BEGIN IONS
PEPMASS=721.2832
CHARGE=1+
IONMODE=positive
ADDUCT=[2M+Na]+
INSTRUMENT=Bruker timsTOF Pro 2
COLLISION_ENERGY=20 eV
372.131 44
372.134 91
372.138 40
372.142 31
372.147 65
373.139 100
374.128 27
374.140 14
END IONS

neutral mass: 349.1460
formula: C17H23N3O3S
precursor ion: C34H46N6NaO6S2+
